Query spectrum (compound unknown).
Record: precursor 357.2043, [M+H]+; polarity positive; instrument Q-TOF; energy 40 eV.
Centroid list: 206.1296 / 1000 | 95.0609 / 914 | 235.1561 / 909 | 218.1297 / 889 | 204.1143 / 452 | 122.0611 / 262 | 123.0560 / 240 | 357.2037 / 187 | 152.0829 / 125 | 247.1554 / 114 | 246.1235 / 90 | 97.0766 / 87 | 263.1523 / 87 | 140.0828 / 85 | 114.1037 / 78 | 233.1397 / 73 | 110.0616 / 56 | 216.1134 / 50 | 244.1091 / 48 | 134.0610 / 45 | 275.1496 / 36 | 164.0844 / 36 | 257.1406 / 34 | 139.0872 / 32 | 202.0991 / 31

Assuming [M+H]+, what neutral mass results? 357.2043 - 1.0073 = 356.1970 Da.
Accurate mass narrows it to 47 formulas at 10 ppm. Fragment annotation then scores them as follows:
C13H27F3N6S +0.1 ppm, 100%
C15H25FN6O3 -0.5 ppm, 97%
C16H29N4O3P -2.0 ppm, 97%
C18H24N6O2 +2.7 ppm, 100%
C13H25ClN10 +5.1 ppm, 97%
Tied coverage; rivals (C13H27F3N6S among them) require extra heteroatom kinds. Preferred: C18H24N6O2, +2.7 ppm, RDBE 10.
Product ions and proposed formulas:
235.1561 C12H19N4O+, loss of C6H6N2O
218.1297 C12H16N3O+, loss of C6H9N3O
206.1296 C11H16N3O+, loss of C7H9N3O
204.1143 C11H14N3O+, loss of C7H11N3O
95.0609 C5H7N2+, loss of C13H18N4O2
Cleavage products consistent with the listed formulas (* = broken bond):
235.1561 *N1CCC(c2cc(O)nc(N3CCCC3)n2)C1
218.1297 *CCC(C*)c1cc(O)nc(N2CCCC2)n1
95.0609 *Cn1nccc1C
It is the C18H24N6O2 compound drawn as O=C(Cn1nccc1C)N1CCC(c2cc(O)nc(N3CCCC3)n2)C1.
